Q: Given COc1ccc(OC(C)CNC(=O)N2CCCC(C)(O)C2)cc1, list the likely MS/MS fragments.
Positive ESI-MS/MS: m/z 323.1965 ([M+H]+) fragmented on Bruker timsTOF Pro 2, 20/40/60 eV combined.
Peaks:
+++, above 30% of base peak: 98.0970
++, 5-30%: 323.1970,305.1866,199.1444,181.1339,142.0867,124.0761,96.0449,70.0658
+, below 5%: 116.1074,96.0812,81.0704
